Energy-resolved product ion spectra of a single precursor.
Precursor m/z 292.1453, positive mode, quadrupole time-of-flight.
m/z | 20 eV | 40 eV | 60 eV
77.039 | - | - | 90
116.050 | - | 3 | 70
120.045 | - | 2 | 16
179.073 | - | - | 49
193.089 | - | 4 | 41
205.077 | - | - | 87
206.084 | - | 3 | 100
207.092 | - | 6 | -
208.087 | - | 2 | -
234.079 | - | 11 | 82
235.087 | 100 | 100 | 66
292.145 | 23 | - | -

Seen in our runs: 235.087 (C15H11N2O+) tops the low-energy scan, 206.084 (C14H10N2+) tops the high-energy scan.
adduct	[M+H]+
formula	C18H17N3O
smiles	N#Cc1ccccc1CNc1ccccc1C(=O)NC1CC1
name	2-{[(2-cyanophenyl)methyl]amino}-N-cyclopropylbenzamide
